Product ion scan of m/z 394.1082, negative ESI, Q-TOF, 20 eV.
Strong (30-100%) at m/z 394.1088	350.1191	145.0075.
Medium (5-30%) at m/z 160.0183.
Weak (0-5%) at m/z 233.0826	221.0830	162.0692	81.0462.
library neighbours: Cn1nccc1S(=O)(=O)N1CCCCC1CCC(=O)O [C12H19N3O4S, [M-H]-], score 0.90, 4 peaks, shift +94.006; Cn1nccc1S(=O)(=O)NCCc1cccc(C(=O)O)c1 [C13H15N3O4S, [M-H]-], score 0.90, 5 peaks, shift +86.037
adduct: [M-H]-
neutral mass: 395.1151
formula: C17H21N3O6S
smiles: COc1cc2c(cc1OC)C(CC(=O)O)N(S(=O)(=O)c1ccnn1C)CC2
